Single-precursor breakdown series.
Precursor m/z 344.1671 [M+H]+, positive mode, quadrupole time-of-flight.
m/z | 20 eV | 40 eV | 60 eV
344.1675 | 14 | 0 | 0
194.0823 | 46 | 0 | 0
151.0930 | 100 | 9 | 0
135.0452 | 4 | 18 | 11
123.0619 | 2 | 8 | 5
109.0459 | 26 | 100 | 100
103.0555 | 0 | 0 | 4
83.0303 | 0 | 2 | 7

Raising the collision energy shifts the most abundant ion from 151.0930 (C10H12F+) to 109.0459 (C7H6F+).
Question: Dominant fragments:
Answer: 194.0823 C10H12NO3+, 151.0930 C10H12F+, 109.0459 C7H6F+
Question: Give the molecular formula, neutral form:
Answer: C20H22FNO3
Question: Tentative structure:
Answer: CC(C)C(c1ccc(F)cc1)N(C)C(=O)Cc1ccc2c(c1)OCO2
